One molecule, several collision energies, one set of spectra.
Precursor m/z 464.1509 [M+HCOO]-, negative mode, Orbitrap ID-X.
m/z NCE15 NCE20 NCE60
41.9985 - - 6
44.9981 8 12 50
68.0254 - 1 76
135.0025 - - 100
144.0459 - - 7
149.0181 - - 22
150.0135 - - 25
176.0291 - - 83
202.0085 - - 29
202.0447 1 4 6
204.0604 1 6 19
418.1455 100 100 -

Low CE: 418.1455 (C21H20N7OS-) most intense. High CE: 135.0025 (C6H3N2S-) most intense.
- Which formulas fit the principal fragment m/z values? 418.1455 C21H20N7OS-; 204.0604 C10H10N3S-; 202.0085 C9H4N3OS-; 176.0291 C8H6N3S-; 150.0135 C6H4N3S-; 149.0181 C7H5N2S-; 135.0025 C6H3N2S-; 68.0254 C2H2N3-
- Determine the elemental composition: C21H21N7OS
- Structure, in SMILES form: O=C(NCc1cccc(Cn2cncn2)c1)C1CCCN1c1ncnc2sccc12
